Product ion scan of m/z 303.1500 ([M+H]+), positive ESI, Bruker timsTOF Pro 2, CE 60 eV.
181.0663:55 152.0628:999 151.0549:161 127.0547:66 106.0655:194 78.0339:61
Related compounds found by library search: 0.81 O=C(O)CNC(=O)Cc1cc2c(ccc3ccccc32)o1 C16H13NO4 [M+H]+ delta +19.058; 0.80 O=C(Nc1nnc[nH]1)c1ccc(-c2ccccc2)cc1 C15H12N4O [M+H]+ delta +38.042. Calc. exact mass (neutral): 302.1419. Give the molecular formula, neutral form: C20H18N2O. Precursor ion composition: C20H19N2O+. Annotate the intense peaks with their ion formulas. 181.0663 C13H9O+; 152.0628 C12H8+; 151.0549 C12H7+; 106.0655 C7H8N+; 78.0339 C5H4N+. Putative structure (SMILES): O=C(NCCc1ccccn1)c1ccc(-c2ccccc2)cc1.
